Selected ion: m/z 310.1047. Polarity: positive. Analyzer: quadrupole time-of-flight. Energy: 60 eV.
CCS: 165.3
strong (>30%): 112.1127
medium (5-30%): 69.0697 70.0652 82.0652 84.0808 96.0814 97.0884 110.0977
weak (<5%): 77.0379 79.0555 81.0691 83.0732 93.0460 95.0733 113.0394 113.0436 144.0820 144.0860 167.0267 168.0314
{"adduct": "[M+H]+", "formula": "C14H19N3OS2", "precursor_ion": "C14H20N3OS2+", "smiles": "CN1CCCC(CSc2nc3ccsc3c(=O)n2C)C1", "name": "3-methyl-2-{[(1-methylpiperidin-3-yl)methyl]sulfanyl}-3H,4H-thieno[3,2-d]pyrimidin-4-one"}
